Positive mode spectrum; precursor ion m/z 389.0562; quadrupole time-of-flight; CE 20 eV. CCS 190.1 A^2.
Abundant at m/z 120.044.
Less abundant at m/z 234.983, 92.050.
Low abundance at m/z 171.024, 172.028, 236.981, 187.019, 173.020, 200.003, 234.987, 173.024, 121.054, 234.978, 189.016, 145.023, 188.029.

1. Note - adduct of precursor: [M+NH4]+
2. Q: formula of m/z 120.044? C7H6NO+
3. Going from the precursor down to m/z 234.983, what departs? C7H10N2O2
4. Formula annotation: C15H14ClNO6S
5. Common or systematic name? 3-(4-chloro-2,5-dimethoxybenzenesulfonamido)benzoic acid
6. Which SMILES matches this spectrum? COc1cc(S(=O)(=O)Nc2cccc(C(=O)O)c2)c(OC)cc1Cl
